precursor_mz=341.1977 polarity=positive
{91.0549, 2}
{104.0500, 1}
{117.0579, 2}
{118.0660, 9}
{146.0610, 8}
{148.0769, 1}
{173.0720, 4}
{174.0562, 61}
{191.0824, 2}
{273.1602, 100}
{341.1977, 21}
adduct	[M+H]+
candidate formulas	C16H33FO2S2 (-0.5 ppm), C19H24N4O2 (+1.5 ppm), C16H25FN4O3 (-1.9 ppm); 39 CHNOPSFCl formulas within 10 ppm
formula	C19H24N4O2
smiles	CC(C)(C)C(Cn1ccnc1)NC(=O)c1ccc2c(c1)CCC(=O)N2
instrument	Bruker timsTOF Pro 2
collision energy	20/40/60 eV combined
ccs	192.7
